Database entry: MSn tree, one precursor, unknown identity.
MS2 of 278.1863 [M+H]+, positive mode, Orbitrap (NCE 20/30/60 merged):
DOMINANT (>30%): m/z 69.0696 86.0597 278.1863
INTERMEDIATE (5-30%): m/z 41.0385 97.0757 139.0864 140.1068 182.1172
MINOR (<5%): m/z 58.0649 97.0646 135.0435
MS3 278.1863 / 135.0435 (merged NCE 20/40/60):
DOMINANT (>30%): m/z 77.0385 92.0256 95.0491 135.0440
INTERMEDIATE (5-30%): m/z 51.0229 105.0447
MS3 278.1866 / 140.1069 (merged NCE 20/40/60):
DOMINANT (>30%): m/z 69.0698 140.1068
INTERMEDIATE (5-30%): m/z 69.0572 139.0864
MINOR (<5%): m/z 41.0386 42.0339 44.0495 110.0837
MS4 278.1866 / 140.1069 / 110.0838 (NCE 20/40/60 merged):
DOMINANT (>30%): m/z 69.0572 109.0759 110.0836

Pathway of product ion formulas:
C15H24N3O2+, minus C7H17N3 gives C8H7O2+
C15H24N3O2+, minus C7H10N2O gives C8H14NO+
{"formula": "C15H23N3O2", "smiles": "Cc1n[nH]c(C)c1C1COCCN1C(=O)C1CCCC1"}
